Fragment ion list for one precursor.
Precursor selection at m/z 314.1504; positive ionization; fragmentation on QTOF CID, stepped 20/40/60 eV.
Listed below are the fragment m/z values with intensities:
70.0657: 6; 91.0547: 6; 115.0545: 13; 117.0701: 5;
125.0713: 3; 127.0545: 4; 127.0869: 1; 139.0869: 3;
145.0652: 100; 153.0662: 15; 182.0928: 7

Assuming [M+H]+, what neutral mass results? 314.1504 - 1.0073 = 313.1431 Da.
Neutral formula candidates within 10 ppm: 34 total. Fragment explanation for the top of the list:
C17H19N3O3 +1.5 ppm, 96%
C11H20N7O2P +4.8 ppm, 96%
C10H16FN9O2 +6.5 ppm, 96%
Tied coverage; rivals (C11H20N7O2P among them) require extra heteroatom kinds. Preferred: C17H19N3O3, +1.5 ppm, RDBE 10.
Fragment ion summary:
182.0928 C8H12N3O2+, loss of C9H8O
153.0662 C7H9N2O2+, loss of C10H11NO
145.0652 C10H9O+, loss of C7H11N3O2
115.0545 C9H7+, loss of C8H13N3O3
91.0547 C7H7+, loss of C10H13N3O3
The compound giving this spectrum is 3-cyclopropyl-N-[(3-methyl-1-benzofuran-2-yl)methyl]-4-oxoimidazolidine-1-carboxamide, C17H19N3O3, SMILES Cc1c(CNC(=O)N2CC(=O)N(C3CC3)C2)oc2ccccc12.
